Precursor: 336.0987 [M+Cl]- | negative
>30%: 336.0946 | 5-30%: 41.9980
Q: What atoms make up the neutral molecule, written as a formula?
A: C15H18F3NO2
Q: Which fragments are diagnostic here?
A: 41.9980 = cyanate
Q: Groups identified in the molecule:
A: amide; benzene ring; trifluoromethyl
Q: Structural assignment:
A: CC1(CNC(=O)c2cccc(C(F)(F)F)c2)CCOCC1
Q: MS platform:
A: Orbitrap ID-X
Q: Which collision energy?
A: merged NCE 15/20/60
